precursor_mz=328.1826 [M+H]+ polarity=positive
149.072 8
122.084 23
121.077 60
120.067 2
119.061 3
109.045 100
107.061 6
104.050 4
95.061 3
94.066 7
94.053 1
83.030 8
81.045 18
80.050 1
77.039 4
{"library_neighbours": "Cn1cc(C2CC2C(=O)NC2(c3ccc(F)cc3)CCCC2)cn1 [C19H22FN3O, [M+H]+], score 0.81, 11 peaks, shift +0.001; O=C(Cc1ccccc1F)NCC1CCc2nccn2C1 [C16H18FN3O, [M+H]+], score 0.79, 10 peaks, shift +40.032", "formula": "C19H22FN3O", "fragments": "122.084 C7H10N2+, 109.045 C7H6F+, 81.045 C4H5N2+", "groups": "amide, benzene ring, imidazole, aryl fluoride", "smiles": "O=C(C1CCc2cncn2C1)N(Cc1ccccc1F)C1CCC1", "name": "N-cyclobutyl-N-[(2-fluorophenyl)methyl]-5H,6H,7H,8H-imidazo[1,5-a]pyridine-6-carboxamide", "instrument": "Bruker timsTOF Pro 2", "collision_energy": "60 eV", "ccs": "178.5"}
